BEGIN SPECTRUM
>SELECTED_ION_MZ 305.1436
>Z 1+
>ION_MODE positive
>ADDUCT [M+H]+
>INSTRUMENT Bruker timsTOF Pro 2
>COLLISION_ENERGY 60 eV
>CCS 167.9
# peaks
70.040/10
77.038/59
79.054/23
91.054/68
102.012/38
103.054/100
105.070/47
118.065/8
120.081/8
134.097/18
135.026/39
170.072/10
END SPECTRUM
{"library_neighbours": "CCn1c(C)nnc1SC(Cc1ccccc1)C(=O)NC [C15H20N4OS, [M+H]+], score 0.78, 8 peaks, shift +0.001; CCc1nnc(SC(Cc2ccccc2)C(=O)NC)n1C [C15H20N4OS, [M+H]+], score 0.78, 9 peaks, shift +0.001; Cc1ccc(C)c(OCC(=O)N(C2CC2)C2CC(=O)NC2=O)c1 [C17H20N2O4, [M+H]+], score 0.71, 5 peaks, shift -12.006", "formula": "C15H20N4OS", "precursor_ion": "C15H21N4OS+", "name": "N-methyl-3-phenyl-2-{[4-(propan-2-yl)-4H-1,2,4-triazol-3-yl]sulfanyl}propanamide", "smiles": "CNC(=O)C(Cc1ccccc1)Sc1nncn1C(C)C"}
